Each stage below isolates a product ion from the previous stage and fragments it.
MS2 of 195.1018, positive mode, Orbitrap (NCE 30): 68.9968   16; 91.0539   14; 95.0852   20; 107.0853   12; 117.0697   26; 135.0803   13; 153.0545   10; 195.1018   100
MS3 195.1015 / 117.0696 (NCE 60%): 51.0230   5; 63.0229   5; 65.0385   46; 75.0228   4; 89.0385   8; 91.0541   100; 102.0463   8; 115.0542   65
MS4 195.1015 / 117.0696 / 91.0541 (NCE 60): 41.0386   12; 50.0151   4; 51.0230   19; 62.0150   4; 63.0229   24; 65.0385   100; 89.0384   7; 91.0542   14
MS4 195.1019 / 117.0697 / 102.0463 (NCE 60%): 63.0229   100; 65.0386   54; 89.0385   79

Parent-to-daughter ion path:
C11H15O3+, minus C2H6O3 gives C9H9+, minus C2H2 gives C7H7+
C11H15O3+, minus C2H6O3 gives C9H9+, minus CH3 gives C8H6+
adduct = [M+H]+
formula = C11H14O3
class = Organoheterocyclic compounds > Pyrans > Pyranones and derivatives
smiles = CCC=Cc1c(OC)cc(=O)oc1C
